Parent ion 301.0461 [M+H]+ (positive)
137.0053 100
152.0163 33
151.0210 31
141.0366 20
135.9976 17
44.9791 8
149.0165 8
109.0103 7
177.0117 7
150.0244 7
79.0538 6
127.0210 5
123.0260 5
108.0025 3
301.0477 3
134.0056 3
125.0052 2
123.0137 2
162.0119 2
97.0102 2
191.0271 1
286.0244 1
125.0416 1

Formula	C15H12N2OS2
Smiles	c1c(NC(=O)c2cccc(SC)c2)ccc2scnc12
Instrument	Orbitrap ID-X
Collision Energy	NCE 60%
